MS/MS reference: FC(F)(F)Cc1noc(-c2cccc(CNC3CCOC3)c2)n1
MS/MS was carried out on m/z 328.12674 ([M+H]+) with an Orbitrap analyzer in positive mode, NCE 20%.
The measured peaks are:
58.06516 2 C3H8N+
71.04911 5 C4H7O+
86.06004 7 C4H8NO+
241.05847 100 C11H8F3N2O+
300.09561 9 C13H13F3N3O2+
328.12674 65 C15H17F3N3O2+
